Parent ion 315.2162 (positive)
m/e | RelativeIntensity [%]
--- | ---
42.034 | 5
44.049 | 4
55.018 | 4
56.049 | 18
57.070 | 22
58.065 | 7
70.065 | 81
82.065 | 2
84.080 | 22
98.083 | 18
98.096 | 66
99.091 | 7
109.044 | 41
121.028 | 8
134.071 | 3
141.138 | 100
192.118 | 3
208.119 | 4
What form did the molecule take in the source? [M+H]+
Molecular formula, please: C18H26N4O
Predicted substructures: tertiary amine; benzene ring; piperazine
Structural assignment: Cc1ccc(-c2noc(CCN3CCN(C(C)C)CC3)n2)cc1
Which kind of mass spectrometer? Orbitrap ID-X
Which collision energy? NCE 60
